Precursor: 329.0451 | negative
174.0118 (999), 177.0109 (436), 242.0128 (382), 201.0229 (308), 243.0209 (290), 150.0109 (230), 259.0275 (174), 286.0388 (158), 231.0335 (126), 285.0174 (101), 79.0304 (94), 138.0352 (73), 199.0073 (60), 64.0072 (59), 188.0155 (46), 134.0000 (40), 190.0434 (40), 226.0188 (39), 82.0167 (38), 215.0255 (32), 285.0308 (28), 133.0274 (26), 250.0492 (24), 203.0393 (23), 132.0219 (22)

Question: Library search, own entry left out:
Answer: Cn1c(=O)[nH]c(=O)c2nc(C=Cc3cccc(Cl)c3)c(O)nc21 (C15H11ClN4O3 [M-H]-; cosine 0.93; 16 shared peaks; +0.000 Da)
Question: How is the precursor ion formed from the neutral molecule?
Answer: [M-H]-
Question: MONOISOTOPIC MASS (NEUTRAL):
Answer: 330.0520
Question: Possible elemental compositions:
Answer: C8H10F4N6O2S (+0.5 ppm), C15H11ClN4O3 (+1.2 ppm), C14H15ClO7 (+5.3 ppm), C10H16F6OS2 (-7.0 ppm); 107 CHNOPSFCl formulas within 10 ppm
Question: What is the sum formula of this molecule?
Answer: C15H11ClN4O3
Question: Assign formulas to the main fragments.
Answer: 285.0174 C13H6ClN4O2-
Question: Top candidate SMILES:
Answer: c1(=O)[nH]c(=O)n(C)c2nc(O)c(C=Cc3ccc(Cl)cc3)nc12
Question: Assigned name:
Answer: 6-[2-(4-chlorophenyl)ethenyl]-7-hydroxy-1-methyl-1,2,3,4-tetrahydropteridine-2,4-dione
Question: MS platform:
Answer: Bruker timsTOF Pro 2
Question: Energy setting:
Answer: 60 eV
Question: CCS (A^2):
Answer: 178.3
